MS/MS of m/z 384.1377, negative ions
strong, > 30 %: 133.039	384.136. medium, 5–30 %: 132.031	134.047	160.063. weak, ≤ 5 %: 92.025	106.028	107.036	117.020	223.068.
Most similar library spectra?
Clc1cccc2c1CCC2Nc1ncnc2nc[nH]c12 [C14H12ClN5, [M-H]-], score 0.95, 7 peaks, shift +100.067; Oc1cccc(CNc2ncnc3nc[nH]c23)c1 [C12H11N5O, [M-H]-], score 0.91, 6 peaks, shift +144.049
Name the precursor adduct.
[M-H]-
Formulas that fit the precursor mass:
C21H16FN7 (-0.4 ppm), C8H23F4N9S2 (-1.1 ppm), C21H24NO4P (+1.8 ppm), C20H26ClF2NS (+1.9 ppm), C13H23N9OS2 (-4.5 ppm); 56 CHNOPSFCl formulas within 5 ppm
Elemental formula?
C21H16FN7
Tentative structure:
CC(Nc1ncnc2nc[nH]c12)c1cc2ccc(F)cc2nc1-c1ccccn1
Which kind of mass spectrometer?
Orbitrap ID-X
CE:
merged NCE 20/45/60
